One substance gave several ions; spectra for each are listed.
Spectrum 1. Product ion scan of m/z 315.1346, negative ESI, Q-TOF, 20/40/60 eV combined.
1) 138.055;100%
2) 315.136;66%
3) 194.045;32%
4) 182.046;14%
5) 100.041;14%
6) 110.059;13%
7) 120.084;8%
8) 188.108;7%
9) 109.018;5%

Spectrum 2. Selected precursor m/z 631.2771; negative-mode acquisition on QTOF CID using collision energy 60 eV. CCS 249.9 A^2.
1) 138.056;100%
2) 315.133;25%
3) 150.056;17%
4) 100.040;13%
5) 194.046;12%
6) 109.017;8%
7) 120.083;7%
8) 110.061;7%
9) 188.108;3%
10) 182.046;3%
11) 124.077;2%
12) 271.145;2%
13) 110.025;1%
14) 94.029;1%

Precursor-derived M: 316.1419 from 315.1346 as [M-H]-; 316.1422 from 631.2771 as [2M-H]-.
Question: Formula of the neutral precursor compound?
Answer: C17H20N2O4
Question: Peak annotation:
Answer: from the [2M-H]- precursor, 315.133 C17H19N2O4-, 194.046 C9H8NO4-, 150.056 C8H8NO2-, 138.056 C7H8NO2-, 100.040 C4H6NO2-
Question: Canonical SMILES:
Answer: CCc1ccccc1N1CC(C(=O)NC2(C(=O)O)CC2)CC1=O
